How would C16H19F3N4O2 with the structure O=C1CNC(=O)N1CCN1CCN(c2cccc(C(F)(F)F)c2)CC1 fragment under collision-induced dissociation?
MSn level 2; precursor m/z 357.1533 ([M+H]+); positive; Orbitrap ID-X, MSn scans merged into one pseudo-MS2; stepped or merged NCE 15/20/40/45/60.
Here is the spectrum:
**big peaks (above 30% of base peak)** 99.0549 127.0499 357.1529
**mid-size peaks (5-30%)** 44.0493 56.0130 56.0493 188.0682 228.0873
**small peaks (below 5%)** 70.0285 84.0803 119.0726 170.0924 172.0370
